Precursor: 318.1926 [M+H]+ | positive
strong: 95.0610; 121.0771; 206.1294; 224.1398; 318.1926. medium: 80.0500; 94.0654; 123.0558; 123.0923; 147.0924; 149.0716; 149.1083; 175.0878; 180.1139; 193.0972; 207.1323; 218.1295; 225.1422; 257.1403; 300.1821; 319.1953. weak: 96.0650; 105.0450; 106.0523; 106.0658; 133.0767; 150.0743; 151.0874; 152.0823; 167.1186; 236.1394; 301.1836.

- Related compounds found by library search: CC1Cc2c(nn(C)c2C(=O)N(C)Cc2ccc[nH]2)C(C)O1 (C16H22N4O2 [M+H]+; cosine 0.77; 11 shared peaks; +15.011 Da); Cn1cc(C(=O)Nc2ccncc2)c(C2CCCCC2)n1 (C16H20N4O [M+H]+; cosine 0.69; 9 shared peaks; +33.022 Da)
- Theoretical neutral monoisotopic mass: 317.1852
- Formula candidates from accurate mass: C8H25ClFN9O (-0.4 ppm), C16H23N5O2 (+0.5 ppm), C13H27ClF3N3 (+2.4 ppm), C11H26F3N5S (-2.5 ppm); 14 CHNOPSFCl formulas within 10 ppm
- What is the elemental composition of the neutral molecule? C16H23N5O2
- Give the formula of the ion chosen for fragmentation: C16H24N5O2+
- What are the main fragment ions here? 300.1821 C16H22N5O+; 224.1398 C11H18N3O2+; 206.1294 C11H16N3O+; 175.0878 C10H11N2O+; 149.0716 C8H9N2O+; 123.0923 C7H11N2+; 121.0771 C7H9N2+; 95.0610 C5H7N2+
- Which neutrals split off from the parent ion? H2O (water) to 300.1821
- Substructures: amide; pyrazole
- Please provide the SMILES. Cc1n[nH]cc1CN(C)C(=O)c1c2c(nn1C)C(C)OC(C)C2
- Which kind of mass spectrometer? Bruker timsTOF Pro 2
- CE: stepped 20/40/60 eV
- CCS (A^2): 177.1
